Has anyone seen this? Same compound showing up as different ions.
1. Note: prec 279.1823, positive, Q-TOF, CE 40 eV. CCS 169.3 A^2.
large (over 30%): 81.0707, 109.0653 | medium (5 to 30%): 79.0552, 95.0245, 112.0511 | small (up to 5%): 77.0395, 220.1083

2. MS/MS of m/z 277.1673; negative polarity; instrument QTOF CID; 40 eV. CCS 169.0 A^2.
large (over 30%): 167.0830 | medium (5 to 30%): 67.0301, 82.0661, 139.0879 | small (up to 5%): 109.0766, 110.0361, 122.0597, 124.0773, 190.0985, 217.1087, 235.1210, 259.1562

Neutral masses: 278.1750 from 279.1823 as [M+H]+, 278.1746 from 277.1673 as [M-H]-.
Formula	C14H22N4O2
Fragments	from the [M+H]+ precursor, 112.0511 C4H6N3O+; 109.0653 C7H9O+; 95.0245 C4H3N2O+; 81.0707 C6H9+; 79.0552 C6H7+
Smiles	CC(C)n1nccc1C(=O)NC1CCCCC1C(N)=O
